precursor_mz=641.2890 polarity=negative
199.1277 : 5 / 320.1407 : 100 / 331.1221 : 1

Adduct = [2M-H]-
Formula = C19H19N3O2
Precursor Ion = C38H37N6O4-
Instrument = Bruker timsTOF Pro 2
Collision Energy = 40 eV
Ccs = 250.0
